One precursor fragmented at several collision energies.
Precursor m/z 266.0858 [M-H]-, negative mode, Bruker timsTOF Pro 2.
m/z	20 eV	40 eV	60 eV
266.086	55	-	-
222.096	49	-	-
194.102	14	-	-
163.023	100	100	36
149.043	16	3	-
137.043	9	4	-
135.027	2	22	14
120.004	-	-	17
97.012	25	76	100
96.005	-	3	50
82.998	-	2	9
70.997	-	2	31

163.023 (C9H7OS-) dominates at low energy and 97.012 (C5H5S-) at high energy.
Q: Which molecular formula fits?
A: C13H17NO3S
Q: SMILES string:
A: Cc1ccsc1C1CC1C(=O)N(CC)CC(=O)O
